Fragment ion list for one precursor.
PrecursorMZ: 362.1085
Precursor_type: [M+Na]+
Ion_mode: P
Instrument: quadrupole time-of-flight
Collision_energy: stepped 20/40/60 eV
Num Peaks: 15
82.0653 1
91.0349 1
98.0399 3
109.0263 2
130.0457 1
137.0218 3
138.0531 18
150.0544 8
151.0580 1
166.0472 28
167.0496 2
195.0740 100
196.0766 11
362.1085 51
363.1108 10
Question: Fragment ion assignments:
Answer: 195.0740 C7H10F3N2O+, 166.0472 C6H7F3NO+
Question: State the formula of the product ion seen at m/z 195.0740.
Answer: C7H10F3N2O+
Question: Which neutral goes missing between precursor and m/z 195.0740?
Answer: C9H6NNaO
Question: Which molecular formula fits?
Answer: C16H16F3N3O2
Question: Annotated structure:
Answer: NC(=O)C1CN(Cc2cc(-c3ccccc3)on2)CC1C(F)(F)F
